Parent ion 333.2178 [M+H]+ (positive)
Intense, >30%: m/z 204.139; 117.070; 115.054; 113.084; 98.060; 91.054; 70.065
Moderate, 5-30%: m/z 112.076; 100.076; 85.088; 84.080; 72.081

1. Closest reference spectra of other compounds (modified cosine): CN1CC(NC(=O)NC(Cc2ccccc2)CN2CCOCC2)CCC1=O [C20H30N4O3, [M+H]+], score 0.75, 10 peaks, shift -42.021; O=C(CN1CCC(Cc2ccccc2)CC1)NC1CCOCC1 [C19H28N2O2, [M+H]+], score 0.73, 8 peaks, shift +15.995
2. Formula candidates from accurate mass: C19H28N2O3 (+1.6 ppm), C13H29N6O2P (+4.7 ppm), C19H31ClF2 (+6.9 ppm); 18 CHNOPSFCl formulas within 10 ppm
3. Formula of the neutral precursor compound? C19H28N2O3
4. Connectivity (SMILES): c1ccccc1CC1CN(C(C)C(=O)NCC2CCCO2)CCO1
5. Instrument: Bruker timsTOF Pro 2
6. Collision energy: 60 eV
7. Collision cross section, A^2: 185.9
